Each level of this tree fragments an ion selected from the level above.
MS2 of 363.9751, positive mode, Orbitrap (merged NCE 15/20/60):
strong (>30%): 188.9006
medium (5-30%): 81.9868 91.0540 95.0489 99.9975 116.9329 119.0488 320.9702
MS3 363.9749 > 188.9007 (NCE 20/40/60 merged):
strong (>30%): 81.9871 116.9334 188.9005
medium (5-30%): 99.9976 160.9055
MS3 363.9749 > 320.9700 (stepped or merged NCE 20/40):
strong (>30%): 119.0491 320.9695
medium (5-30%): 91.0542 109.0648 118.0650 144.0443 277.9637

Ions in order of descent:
C14H11BrN3O2S+ -(C9H9N3O)-> C5H2BrOS+
C14H11BrN3O2S+ -(CHNO)-> C13H10BrN2OS+
Anyone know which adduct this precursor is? [M+H]+
Which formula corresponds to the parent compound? C14H10BrN3O2S
Best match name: KKL-10
Compound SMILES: Cc1ccc(-c2nnc(NC(=O)c3ccc(Br)s3)o2)cc1
